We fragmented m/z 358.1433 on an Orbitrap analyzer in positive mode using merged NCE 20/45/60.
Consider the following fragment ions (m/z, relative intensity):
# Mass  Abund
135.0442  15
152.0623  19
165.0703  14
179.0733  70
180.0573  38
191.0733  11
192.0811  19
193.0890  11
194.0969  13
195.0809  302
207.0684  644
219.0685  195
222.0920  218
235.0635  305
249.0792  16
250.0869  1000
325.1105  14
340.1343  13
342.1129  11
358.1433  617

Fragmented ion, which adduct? [M+H]+
Formula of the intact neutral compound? C23H19NO3
Compound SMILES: COc1ccc(C(=C2C(=O)Nc3ccccc32)c2ccc(OC)cc2)cc1
